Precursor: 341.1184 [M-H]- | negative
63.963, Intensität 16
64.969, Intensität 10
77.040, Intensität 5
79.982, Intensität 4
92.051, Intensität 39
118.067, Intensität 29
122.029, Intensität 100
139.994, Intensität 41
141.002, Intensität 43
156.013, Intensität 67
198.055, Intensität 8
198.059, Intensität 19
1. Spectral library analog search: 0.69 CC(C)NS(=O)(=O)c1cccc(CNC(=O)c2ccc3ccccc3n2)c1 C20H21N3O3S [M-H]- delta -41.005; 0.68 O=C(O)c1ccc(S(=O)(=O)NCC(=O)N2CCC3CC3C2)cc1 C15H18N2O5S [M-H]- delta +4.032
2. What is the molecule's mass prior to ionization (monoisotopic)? 342.1249
3. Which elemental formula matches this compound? C15H22N2O5S
4. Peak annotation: 156.013 C6H6NO2S-, 141.002 C6H5O2S-, 139.994 C6H4O2S-, 122.029 C3H8NO2S-, 92.051 C6H6N-
5. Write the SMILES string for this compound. c1cc(C(=O)NCC(C)(C)C(=O)O)ccc1S(=O)(=O)NC(C)C
6. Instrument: Bruker timsTOF Pro 2
7. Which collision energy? 60 eV
8. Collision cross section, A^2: 188.1
